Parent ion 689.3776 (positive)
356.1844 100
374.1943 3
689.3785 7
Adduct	[2M+Na]+
Formula	C19H27NO4
Fragments	356.1844 C19H27NNaO4+
Instrument	Bruker timsTOF Pro 2
Collision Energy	20/40/60 eV combined
Ccs	282.3
